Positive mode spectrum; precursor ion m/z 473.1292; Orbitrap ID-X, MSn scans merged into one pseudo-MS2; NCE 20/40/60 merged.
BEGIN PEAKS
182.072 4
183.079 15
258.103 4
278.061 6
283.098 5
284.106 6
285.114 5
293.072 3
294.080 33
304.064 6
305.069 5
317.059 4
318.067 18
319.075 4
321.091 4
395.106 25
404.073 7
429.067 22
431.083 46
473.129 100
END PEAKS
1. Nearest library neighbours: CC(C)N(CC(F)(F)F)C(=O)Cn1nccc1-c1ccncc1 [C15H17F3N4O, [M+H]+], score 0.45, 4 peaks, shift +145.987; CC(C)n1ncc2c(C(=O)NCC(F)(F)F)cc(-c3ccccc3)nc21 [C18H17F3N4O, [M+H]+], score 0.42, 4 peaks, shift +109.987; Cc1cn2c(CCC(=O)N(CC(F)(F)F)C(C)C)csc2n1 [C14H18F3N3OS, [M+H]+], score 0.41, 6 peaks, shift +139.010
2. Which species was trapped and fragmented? [M+H]+
3. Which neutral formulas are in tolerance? C27H22Cl2N4 (-0.5 ppm), C15H18F6N8OS (-2.0 ppm), C24H23Cl2FN4O (-2.9 ppm), C21H24F3N2O3PS (+4.6 ppm); 200 CHNOPSFCl formulas within 5 ppm
4. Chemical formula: C27H22Cl2N4
5. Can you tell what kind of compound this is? Organoheterocyclic compounds > Diazanaphthalenes > Benzodiazines
6. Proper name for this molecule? clofazimine
7. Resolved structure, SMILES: CC(C)N=c1cc2n(-c3ccc(Cl)cc3)c3ccccc3nc-2cc1Nc1ccc(Cl)cc1
